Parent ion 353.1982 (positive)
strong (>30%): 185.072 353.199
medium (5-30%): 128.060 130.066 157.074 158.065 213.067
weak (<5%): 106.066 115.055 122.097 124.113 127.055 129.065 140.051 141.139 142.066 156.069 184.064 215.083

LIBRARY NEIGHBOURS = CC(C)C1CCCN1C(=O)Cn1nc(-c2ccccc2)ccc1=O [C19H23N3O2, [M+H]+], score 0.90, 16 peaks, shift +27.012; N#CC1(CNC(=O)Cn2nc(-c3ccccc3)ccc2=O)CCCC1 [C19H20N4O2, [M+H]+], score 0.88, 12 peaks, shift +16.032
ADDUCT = [M+H]+
FORMULA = C20H24N4O2
FRAGMENTS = 215.083 C12H11N2O2+; 213.067 C12H9N2O2+; 185.072 C11H9N2O+; 141.139 C8H17N2+; 124.113 C8H14N+
GROUPS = amide; tertiary amine; benzene ring; pyrrolidine
SMILES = O=C(Cn1nc(-c2ccccc2)ccc1=O)NCC1CCN(C2CC2)C1
INSTRUMENT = Bruker timsTOF Pro 2
COLLISION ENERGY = stepped 20/40/60 eV
CCS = 189.3
